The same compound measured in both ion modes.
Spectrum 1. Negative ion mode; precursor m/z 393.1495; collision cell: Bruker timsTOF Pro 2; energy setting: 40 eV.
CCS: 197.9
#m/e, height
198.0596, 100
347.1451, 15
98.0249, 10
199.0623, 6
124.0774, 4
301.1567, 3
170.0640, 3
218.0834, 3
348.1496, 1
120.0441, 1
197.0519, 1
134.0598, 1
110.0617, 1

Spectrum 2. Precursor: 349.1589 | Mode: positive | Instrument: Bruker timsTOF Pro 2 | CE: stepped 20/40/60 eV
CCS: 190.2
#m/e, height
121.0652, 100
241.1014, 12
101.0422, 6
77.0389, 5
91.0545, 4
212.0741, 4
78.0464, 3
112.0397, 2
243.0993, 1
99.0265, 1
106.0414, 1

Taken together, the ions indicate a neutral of 348.1513 from 393.1495 as [M+HCOO]-; 348.1516 from 349.1589 as [M+H]+.
1. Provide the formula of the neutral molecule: C18H24N2O3S
2. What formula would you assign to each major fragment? from the [M+H]+ precursor, 241.1014 C11H17N2O2S+, 121.0652 C8H9O+, 101.0422 C5H9S+, 91.0545 C7H7+, 77.0389 C6H5+
3. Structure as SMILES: COc1ccc(CN2CC(C(=O)NC3CCSCC3)CC2=O)cc1
4. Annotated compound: 1-[(4-methoxyphenyl)methyl]-5-oxo-N-(thian-4-yl)pyrrolidine-3-carboxamide
